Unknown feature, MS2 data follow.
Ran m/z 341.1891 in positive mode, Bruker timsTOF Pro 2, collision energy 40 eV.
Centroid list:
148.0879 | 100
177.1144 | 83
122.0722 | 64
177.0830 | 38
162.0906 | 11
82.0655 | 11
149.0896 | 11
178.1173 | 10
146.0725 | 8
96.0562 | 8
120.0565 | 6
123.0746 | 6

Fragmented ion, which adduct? [M+H]+
Assigned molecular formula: C18H21FN6
SMILES: CCn1c(CN2CCN(c3ncccn3)CC2)nc2cc(F)ccc21
